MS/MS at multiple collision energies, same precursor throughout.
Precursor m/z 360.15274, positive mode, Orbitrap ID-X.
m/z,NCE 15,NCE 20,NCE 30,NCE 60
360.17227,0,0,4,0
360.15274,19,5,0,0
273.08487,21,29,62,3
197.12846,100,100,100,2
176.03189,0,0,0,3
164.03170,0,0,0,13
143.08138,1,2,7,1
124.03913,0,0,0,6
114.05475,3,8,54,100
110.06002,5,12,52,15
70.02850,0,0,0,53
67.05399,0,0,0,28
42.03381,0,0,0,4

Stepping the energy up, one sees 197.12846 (C10H17N2O2+) lose its lead to 114.05475 (C5H8NO2+).
- Determine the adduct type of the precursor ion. [M+H]+
- Which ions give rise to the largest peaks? 273.08487 C12H12F3N2O2+; 197.12846 C10H17N2O2+; 164.03170 C6H5F3NO+; 114.05475 C5H8NO2+; 110.06002 C6H8NO+; 70.02850 C3H4NO+; 67.05399 C5H7+
- Assigned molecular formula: C16H20F3N3O3
- Top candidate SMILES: O=C(N1CCOCC1)N1CCC(COc2cccc(C(F)(F)F)n2)C1
